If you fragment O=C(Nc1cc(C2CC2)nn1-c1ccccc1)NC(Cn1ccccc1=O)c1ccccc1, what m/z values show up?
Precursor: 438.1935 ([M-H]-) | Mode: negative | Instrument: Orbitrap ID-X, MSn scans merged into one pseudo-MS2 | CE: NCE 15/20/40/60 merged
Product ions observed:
big peaks:
65.0144, 94.0298 [C5H4NO-], 198.1037 [C12H12N3-]
mid-size peaks:
41.0031, 92.0506 [C6H6N-], 343.1566 [C21H19N4O-]
small peaks:
41.9984 [CNO-], 66.0348 [C4H4N-], 106.0538 [C6H6N2-]
